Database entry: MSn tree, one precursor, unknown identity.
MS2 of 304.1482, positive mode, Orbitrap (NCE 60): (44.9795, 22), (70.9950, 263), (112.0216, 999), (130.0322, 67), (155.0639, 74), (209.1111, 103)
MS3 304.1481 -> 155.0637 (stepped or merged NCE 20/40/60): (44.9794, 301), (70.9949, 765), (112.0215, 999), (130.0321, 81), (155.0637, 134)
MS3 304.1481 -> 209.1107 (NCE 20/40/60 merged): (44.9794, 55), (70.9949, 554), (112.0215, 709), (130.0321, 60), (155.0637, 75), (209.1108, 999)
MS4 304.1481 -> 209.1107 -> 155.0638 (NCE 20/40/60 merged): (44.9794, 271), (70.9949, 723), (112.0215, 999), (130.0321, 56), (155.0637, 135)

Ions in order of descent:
C16H22N3OS+ -(C9H11NO)-> C7H11N2S+
C16H22N3OS+ -(C5H5NO)-> C11H17N2S+ -(C4H6)-> C7H11N2S+
1. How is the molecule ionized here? [M+H]+
2. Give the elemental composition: C16H21N3OS
3. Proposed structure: Cc1nc(CN2CCCC(COc3ccncc3)C2)cs1
